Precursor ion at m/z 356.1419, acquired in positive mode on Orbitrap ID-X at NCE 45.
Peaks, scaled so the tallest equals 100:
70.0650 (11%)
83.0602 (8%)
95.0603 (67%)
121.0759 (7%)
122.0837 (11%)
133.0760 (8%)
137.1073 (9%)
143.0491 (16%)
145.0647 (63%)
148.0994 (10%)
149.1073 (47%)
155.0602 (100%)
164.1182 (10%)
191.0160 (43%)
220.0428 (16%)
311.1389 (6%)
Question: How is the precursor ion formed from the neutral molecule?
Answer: [M+H]+
Question: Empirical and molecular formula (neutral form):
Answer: C19H21N3O2S
Question: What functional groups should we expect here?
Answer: sulfonamide, benzene ring, piperidine, pyrazole
Question: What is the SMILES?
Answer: Cn1cc(C2CCCN(S(=O)(=O)c3cccc4ccccc34)C2)cn1
